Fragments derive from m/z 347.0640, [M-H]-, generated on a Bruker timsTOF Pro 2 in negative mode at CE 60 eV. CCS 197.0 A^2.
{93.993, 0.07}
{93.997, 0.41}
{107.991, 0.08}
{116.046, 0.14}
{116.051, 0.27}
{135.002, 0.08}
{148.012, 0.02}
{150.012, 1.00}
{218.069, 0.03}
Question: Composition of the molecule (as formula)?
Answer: C15H16N4O2S2
Question: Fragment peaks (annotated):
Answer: 150.012 C6H4N3S-; 116.051 C8H6N-; 93.997 CH4NO2S-
Question: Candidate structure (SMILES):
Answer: CNS(=O)(=O)Cc1ccccc1CNc1ncnc2ccsc12
